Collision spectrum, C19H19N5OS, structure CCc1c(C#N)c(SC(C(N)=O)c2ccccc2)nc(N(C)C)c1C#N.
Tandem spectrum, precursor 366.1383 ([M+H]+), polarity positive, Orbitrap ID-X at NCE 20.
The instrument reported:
{"MZ": [106.0648,134.0597,321.1172,349.1121,366.1387],
 "height": [37,100,68,4,8],
 "ion": ["C7H8N+","C8H8NO+","C18H17N4S+","C19H17N4OS+","C19H20N5OS+"]}
